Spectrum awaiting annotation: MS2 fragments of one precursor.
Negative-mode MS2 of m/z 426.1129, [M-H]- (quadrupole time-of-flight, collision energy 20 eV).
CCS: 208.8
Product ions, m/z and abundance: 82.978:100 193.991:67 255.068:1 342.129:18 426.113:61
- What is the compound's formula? C19H23F2N3O2S2
- Structural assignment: C1CN(CC(NC(=O)Cc2sc(SC(F)F)nc2C)c2ccccc2)CCO1
